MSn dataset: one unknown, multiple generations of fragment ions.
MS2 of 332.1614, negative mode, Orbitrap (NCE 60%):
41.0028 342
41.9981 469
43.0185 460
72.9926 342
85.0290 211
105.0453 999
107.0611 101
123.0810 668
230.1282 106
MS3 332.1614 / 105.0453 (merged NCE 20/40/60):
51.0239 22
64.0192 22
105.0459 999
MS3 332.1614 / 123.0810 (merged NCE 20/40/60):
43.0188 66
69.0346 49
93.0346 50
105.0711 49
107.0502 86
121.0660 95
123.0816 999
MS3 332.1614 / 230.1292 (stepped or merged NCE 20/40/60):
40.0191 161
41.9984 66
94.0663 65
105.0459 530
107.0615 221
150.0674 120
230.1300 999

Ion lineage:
C17H22N3O4-, minus C11H17NO4 gives C6H5N2-
C17H22N3O4-, minus C9H11N3O3 gives C8H11O-
C17H22N3O4-, minus C4H6O3 gives C13H16N3O-
ADDUCT	[M-H]-
FORMULA	C17H23N3O4
SMILES	O=C(O)C1CCC(C2CCN(C(=O)c3cnc4n3CCC4)CC2)O1
